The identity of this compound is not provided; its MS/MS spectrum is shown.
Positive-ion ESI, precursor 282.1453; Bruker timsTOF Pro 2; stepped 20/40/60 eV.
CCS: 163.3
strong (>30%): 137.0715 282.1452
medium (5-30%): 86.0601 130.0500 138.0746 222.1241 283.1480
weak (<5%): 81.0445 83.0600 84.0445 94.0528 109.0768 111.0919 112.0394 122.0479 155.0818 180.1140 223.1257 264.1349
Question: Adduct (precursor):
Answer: [M+H]+
Question: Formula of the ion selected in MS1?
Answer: C13H20N3O4+
Question: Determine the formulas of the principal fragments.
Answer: 222.1241 C11H16N3O2+, 137.0715 C7H9N2O+, 130.0500 C5H8NO3+, 111.0919 C6H11N2+, 86.0601 C4H8NO+, 81.0445 C4H5N2+
Question: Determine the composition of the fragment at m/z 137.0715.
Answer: C7H9N2O+
Question: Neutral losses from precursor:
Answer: C2H4O2 (acetic acid) to 222.1241
Question: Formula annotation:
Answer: C13H19N3O4
Question: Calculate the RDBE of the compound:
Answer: 6
Question: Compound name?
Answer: 2-[4-(3-ethyl-1-methyl-1H-pyrazole-5-carbonyl)morpholin-3-yl]acetic acid
Question: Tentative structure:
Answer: CCc1cc(C(=O)N2CCOCC2CC(=O)O)n(C)n1
